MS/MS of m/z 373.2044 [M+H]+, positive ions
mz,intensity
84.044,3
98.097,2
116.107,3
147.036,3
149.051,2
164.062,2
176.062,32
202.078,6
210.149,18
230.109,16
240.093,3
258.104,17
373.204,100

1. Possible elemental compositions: C13H25FN10S (+0.8 ppm), C20H25FN4O2 (+2.6 ppm), C15H34ClN2O4P (+7.1 ppm), C14H30ClFN4O4 (+8.5 ppm); 63 CHNOPSFCl formulas within 10 ppm
2. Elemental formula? C20H25FN4O2
3. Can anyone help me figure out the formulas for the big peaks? 258.104 C14H13FN3O+, 230.109 C13H13FN3+, 210.149 C12H20NO2+, 202.078 C11H9FN3+, 176.062 C9H7FN3+, 84.044 C4H6NO+
4. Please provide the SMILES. CC1CN(C(=O)C2CCN(c3ncnc4cccc(F)c34)CC2)CC(C)O1
5. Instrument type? Bruker timsTOF Pro 2
6. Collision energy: 20/40/60 eV combined
7. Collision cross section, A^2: 187.0
